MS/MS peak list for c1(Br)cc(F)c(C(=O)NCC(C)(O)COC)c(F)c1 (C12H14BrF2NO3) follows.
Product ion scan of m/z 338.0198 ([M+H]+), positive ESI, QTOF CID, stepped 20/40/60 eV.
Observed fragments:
- 218.926:100
- 85.065:52
- 287.983:35
- 140.007:16
- 112.012:15
Ion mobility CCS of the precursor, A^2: 161.2
